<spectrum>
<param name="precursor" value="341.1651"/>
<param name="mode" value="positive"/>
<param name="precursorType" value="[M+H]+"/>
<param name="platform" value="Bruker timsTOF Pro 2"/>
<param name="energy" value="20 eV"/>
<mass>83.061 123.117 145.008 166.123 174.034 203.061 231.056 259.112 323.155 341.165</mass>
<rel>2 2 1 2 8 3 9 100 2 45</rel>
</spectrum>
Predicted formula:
C15H24N4O3S
Structure, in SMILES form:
Cn1cc(S(=O)(=O)NCC(=O)N2CC(C)(C)C3CCCC32)cn1
